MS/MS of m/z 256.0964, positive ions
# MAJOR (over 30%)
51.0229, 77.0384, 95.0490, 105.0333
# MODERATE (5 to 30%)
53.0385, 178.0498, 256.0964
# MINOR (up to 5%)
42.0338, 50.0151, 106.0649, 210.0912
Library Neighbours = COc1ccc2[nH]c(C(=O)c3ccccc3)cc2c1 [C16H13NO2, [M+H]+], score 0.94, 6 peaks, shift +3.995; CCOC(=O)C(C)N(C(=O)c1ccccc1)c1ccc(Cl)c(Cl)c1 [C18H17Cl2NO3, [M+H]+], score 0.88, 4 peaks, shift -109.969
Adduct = [M+H]+
Candidate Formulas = C15H13NO3 (-1.6 ppm), C9H14N5O2P (+2.4 ppm), C8H19ClN3O2P (-4.8 ppm); 12 CHNOPSFCl formulas within 5 ppm
Formula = C15H13NO3
Fragments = 178.0498 C9H8NO3+; 106.0649 C7H8N+; 105.0333 C7H5O+; 77.0384 C6H5+; 53.0385 C4H5+; 51.0229 C4H3+
Neutral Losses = C6H6 (benzene) to 178.0498
Diagnostic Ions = 105.0333 = benzoyl; 77.0384 = phenyl
Class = Carbonyl compounds
Groups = carboxylic acid; ketone; benzene ring
Name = Ketorolac
Smiles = C1Cn2c(C(=O)c3ccccc3)ccc2C1C(=O)O
Instrument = Orbitrap ID-X, MSn scans merged into one pseudo-MS2
Collision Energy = merged NCE 20/30/40/60
